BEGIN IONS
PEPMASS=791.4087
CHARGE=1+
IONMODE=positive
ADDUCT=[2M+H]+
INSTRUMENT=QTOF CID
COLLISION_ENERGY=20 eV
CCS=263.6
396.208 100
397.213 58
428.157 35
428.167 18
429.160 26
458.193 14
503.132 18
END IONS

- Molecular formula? C23H26FN3O2
- Composition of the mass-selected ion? C46H53F2N6O4+
